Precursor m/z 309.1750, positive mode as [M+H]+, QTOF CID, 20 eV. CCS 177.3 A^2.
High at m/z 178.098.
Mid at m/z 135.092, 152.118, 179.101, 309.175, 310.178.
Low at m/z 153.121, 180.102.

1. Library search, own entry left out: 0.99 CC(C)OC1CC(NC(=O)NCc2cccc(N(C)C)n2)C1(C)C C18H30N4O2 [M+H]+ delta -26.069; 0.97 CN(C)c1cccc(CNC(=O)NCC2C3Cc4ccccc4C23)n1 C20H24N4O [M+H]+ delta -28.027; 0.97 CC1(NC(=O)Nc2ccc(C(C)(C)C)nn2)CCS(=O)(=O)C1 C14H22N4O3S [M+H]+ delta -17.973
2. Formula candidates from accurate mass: C15H24N4OS (+2.1 ppm), C12H22F6N2 (-3.2 ppm), C20H21FN2 (-3.7 ppm), C17H25ClN2O (+7.1 ppm), C17H22F2N2O (-7.5 ppm); 22 CHNOPSFCl formulas within 10 ppm
3. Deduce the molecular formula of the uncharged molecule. C15H24N4OS
4. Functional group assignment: urea, thioether, pyridine
5. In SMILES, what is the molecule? CSC1CCC(NC(=O)NCc2cccc(N(C)C)n2)C1
